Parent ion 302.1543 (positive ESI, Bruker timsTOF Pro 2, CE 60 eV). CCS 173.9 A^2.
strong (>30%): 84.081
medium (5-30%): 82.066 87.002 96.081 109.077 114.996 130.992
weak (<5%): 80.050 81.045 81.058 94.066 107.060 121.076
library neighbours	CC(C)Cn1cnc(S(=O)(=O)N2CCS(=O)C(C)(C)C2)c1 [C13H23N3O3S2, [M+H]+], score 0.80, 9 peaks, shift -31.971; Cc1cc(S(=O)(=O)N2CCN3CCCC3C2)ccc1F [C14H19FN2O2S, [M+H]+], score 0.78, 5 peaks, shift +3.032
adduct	[M+H]+
neutral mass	301.1460
formula	C13H23N3O3S
precursor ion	C13H24N3O3S+
rdbe	4
smiles	CC1CN(S(=O)(=O)c2cn(C(C)C)cn2)CC(C)(C)O1
